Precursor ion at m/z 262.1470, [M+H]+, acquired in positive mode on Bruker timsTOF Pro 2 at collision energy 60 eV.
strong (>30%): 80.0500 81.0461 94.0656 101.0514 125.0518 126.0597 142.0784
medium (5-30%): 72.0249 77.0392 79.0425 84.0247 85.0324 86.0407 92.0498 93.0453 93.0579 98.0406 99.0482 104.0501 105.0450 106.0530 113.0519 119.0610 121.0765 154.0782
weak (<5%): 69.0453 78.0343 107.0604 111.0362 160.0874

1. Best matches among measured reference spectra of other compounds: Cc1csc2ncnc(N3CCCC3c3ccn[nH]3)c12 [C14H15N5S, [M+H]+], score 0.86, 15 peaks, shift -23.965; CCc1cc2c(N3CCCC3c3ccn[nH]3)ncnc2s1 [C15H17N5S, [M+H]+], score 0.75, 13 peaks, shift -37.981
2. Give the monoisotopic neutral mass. 261.1390
3. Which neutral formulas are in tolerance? C10H17F2N5O (-1.5 ppm), C13H16FN5 (+2.9 ppm), C7H18F3N5O2 (-5.9 ppm), C12H20FNO4 (+8.0 ppm); 7 CHNOPSFCl formulas within 10 ppm
4. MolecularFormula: C13H16FN5
5. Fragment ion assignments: 142.0784 C6H9FN3+; 126.0597 C6H7FN2+; 81.0461 C4H5N2+
6. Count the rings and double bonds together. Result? 8
7. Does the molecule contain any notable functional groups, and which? pyrrolidine, pyrazole, pyrimidine, aryl fluoride
8. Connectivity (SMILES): C1CCN(c2nc(C)nc(C)c2F)C1c1ccn[nH]1
